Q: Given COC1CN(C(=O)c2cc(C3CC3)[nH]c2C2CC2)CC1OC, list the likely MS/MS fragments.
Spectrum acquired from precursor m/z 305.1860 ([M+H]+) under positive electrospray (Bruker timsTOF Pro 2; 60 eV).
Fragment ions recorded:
130.0657 100
131.0728 74
105.0577 62
117.0577 57
91.0547 42
118.0651 37
144.0813 37
128.0619 30
77.0392 30
104.0499 25
80.0505 24
100.0398 20
146.0964 19
129.0693 15
127.0543 14
70.0294 13
119.0726 11
79.0547 10
103.0548 9
90.0466 6
